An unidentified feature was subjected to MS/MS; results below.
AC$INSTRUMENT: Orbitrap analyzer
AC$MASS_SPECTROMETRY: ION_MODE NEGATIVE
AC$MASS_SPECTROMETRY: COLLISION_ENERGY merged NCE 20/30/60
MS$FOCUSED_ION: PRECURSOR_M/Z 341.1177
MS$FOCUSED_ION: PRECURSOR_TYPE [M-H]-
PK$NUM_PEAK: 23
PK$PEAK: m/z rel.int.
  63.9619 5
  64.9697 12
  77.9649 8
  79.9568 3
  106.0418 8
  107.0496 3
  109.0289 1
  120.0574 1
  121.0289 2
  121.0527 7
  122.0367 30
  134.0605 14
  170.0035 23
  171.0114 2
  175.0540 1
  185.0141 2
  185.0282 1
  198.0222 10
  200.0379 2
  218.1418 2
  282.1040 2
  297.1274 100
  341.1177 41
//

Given [M-H]-, one obtains M = 341.1177 + 1.0073 = 342.1250 Da.
There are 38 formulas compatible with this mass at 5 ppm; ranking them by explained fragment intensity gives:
C15H22N2O5S +0.1 ppm, 99%
C12H23FN2O6S -3.2 ppm, 89%
C13H27O6PS -4.7 ppm, 79%
C13H16F2N6O3 -0.6 ppm, 78%
C14H20FN4O3P -2.1 ppm, 74%
In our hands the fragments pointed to C15H22N2O5S: +0.1 ppm, RDBE 6.
Reading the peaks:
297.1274 C14H21N2O3S-, loss of carbon dioxide (CO2)
198.0222 C8H8NO3S-, loss of C7H13NO2
170.0035 C7H6O3S-, loss of C8H15N2O2
106.0418 C7H6O-, loss of C8H15N2O4S
64.9697 HO2S-, loss of C15H20N2O3
So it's COc1ccc(S(=O)(=O)N2CCCN(CC(=O)O)CC2)cc1C, which fits C15H22N2O5S.
